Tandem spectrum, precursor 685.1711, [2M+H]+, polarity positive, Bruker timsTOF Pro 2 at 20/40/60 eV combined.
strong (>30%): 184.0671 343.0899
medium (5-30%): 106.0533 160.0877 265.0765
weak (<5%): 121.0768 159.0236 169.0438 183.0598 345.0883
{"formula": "C13H18N4O3S2", "name": "N-(4-{[dimethyl(oxo)-lambda6-sulfanylidene]amino}phenyl)-1,2-dimethyl-1H-imidazole-4-sulfonamide", "smiles": "Cc1nc(S(=O)(=O)Nc2ccc(N=S(C)(C)=O)cc2)cn1C"}
